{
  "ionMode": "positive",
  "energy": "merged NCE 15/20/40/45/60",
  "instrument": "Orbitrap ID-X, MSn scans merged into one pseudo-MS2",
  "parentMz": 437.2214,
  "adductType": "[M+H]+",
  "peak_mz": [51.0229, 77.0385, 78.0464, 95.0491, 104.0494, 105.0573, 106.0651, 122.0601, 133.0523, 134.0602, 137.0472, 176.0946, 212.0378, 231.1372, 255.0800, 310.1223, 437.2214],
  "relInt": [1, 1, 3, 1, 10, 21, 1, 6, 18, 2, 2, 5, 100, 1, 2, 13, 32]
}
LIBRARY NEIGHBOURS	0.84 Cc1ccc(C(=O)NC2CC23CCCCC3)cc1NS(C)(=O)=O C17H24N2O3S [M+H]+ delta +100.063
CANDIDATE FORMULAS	C21H32N4O4S (-0.7 ppm), C13H34ClFN8O3S (-1.4 ppm), C23H39Cl2FS (+1.8 ppm), C18H30F2N4O6 (+1.8 ppm); 70 CHNOPSFCl formulas within 5 ppm
FORMULA	C21H32N4O4S
SMILES	Cc1ccc(C(=O)N2CCN(CC(=O)N3CCCCCC3)CC2)cc1NS(C)(=O)=O
